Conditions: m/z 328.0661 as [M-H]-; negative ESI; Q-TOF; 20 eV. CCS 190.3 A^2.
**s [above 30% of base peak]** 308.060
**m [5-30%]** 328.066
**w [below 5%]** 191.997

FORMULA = C17H13ClFN3O
SMILES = O=C(Nc1nc2c(Cl)cccc2[nH]1)C1(c2ccccc2F)CC1
